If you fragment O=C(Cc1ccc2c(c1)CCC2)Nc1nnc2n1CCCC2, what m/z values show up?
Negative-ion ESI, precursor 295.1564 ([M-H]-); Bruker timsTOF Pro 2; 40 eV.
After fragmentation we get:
137.083 | 100
157.065 | 59
131.087 | 11
199.087 | 6
295.158 | 2
163.060 | 2
